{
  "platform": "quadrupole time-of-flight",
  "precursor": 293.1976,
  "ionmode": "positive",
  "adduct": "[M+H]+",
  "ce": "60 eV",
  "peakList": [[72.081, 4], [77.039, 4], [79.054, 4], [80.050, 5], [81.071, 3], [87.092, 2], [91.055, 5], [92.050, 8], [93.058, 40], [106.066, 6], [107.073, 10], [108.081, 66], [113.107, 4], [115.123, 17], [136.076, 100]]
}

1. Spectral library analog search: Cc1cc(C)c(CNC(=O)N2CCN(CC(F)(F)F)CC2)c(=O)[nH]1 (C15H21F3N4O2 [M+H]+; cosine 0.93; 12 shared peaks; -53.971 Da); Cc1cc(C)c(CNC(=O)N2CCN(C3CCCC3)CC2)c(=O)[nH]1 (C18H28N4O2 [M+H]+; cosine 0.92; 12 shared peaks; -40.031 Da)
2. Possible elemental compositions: C15H24N4O2 (+1.4 ppm), C13H29N2O3P (-4.3 ppm), C14H28O6 (+5.9 ppm); 10 CHNOPSFCl formulas within 10 ppm
3. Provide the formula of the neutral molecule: C15H24N4O2
4. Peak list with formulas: 136.076 C8H10NO+; 115.123 C6H15N2+; 108.081 C7H10N+; 107.073 C7H9N+; 93.058 C6H7N+
5. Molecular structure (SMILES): CCN1CCN(C(=O)NCc2c(C)cc(C)[nH]c2=O)CC1
